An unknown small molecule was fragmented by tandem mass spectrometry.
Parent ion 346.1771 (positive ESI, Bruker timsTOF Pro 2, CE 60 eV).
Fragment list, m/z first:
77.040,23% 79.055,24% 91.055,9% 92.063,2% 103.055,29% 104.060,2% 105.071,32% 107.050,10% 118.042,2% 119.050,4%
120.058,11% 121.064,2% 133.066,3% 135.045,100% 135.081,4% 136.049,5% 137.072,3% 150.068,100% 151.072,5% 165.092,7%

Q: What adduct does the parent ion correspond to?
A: [M+H]+
Q: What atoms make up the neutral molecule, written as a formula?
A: C18H23N3O4
Q: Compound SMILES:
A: COc1ccc(OC)c(C(C)NC(=O)Cn2cc3c(n2)CCOC3)c1
